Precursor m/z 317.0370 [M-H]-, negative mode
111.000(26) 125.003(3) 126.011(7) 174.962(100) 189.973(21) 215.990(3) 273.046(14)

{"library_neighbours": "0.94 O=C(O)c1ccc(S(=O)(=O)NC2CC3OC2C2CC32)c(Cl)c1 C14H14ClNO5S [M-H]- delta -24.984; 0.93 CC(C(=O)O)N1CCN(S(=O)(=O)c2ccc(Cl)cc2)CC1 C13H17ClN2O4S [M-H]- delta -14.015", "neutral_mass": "318.0441", "formula": "C12H15ClN2O4S", "name": "2-[4-(4-chlorobenzenesulfonyl)piperazin-1-yl]acetic acid", "smiles": "O=C(O)CN1CCN(S(=O)(=O)c2ccc(Cl)cc2)CC1", "instrument": "Bruker timsTOF Pro 2", "collision_energy": "40 eV", "ccs": "178.8"}
